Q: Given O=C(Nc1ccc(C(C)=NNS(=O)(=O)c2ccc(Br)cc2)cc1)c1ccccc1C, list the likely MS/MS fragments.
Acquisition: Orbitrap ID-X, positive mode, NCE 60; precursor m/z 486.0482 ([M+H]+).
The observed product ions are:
91.0538 13
109.0643 4
119.0487 100
132.0679 3
133.0755 5
146.0710 2
149.0704 17
266.1287 91
